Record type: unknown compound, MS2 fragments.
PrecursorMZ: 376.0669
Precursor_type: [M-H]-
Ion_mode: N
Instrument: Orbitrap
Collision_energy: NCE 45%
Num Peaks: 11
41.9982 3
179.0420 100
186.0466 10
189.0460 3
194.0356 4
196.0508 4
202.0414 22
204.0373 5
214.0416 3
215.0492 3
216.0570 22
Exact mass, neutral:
377.0743
Determine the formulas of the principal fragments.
196.0508 C11H6N3O-, 186.0466 C10H5FN3-, 179.0420 C9H5F2N2-
Which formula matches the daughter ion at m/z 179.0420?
C9H5F2N2-
Diagnostic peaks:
41.9982 = cyanate
From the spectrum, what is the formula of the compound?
C18H14ClF2N3O2
Rings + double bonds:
12
Resolved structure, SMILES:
c1(F)cccc(F)c1-c1[nH]ncc1C(=O)NCC(O)c1cccc(Cl)c1
